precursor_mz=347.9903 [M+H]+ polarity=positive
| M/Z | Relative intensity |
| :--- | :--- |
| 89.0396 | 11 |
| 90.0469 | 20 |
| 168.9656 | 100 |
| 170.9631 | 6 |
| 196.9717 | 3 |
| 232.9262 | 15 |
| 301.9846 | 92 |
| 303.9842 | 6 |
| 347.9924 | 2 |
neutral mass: 346.9827
formula: C12H14BrNO4S
fragments: 301.9846 C11H13BrNO2S+, 232.9262 C7H6BrO2S+, 168.9656 C7H6Br+, 90.0469 C7H6+, 89.0396 C7H5+
smiles: Cc1ccc(Br)cc1S(=O)(=O)N1CCCC1C(=O)O
instrument: Bruker timsTOF Pro 2
collision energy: stepped 20/40/60 eV
ccs: 162.4
